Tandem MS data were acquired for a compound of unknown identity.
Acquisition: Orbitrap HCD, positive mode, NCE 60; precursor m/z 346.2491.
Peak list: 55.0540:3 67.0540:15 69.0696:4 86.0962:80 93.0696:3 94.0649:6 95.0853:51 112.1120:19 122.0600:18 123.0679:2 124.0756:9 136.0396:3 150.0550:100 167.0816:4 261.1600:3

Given [M+H]+, one obtains M = 346.2491 - 1.0073 = 345.2418 Da.
5 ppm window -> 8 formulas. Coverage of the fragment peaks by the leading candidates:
C20H31N3O2 +0.6 ppm, 100%
C17H32FN3O3 -2.7 ppm, 60%
C18H36NO3P -4.2 ppm, 60%
Scoring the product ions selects C20H31N3O2 (mass error +0.6 ppm, RDBE 7).
So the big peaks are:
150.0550 C8H8NO2+, loss of C12H24N2
124.0756 C7H10NO+, loss of C13H22N2O
122.0600 C7H8NO+, loss of C13H24N2O
112.1120 C7H14N+, loss of C13H18N2O2
95.0853 C7H11+, loss of C13H21N3O2
86.0962 C5H12N+, loss of C15H20N2O2
67.0540 C5H7+, loss of C15H25N3O2
Assign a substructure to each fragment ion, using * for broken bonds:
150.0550 *C(=O)Cc1ccc(OC)cn1
124.0756 *Cc1ccc(OC)cn1
122.0600 *Cc1ccc(OC)cn1
112.1120 *NCC1(*)CCCCC1
Annotation: O(C)c1ccc(CC(=O)NCC2(N3CCCCC3)CCCCC2)nc1, C20H31N3O2
